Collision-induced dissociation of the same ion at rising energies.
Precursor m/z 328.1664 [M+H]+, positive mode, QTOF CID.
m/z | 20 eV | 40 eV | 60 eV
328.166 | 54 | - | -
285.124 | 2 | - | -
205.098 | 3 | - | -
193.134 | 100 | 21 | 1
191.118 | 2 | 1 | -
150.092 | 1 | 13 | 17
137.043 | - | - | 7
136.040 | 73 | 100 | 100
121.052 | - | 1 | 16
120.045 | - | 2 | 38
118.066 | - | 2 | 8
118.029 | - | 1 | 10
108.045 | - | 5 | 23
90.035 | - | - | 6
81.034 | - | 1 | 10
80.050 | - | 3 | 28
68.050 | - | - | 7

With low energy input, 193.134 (C11H17N2O+) is the prominent product ion; with high energy input, 136.040 (C7H6NO2+) is.
Main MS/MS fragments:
193.134 C11H17N2O+; 150.092 C9H12NO+; 136.040 C7H6NO2+; 120.045 C7H6NO+; 118.029 C7H4NO+; 108.045 C6H6NO+; 81.034 C5H5O+; 80.050 C5H6N+
Formula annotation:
C18H21N3O3
Which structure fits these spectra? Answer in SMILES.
COc1ccccc1N1CCN(C(=O)c2c[nH]c(=O)cc2C)CC1
